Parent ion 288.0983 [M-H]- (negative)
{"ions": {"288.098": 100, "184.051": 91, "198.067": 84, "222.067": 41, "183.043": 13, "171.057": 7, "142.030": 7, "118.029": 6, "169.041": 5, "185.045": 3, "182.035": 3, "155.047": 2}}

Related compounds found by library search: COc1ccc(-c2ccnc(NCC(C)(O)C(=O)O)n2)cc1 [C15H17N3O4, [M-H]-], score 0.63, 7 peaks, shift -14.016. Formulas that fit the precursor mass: C14H15N3O4 (-2.4 ppm), C15H16FN3S (+2.4 ppm), C14H21ClFNS (-4.0 ppm), C17H17ClFN (+7.7 ppm); 31 CHNOPSFCl formulas within 10 ppm. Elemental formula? C14H15N3O4. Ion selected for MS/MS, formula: C14H14N3O4-. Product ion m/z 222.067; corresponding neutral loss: CH6O3. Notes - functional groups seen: alcohol; benzene ring; furan; pyrimidine. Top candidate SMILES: OCC(O)(CO)CNc1ncnc2c1oc1ccccc12. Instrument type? Bruker timsTOF Pro 2. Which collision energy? stepped 20/40/60 eV. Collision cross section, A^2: 177.8.
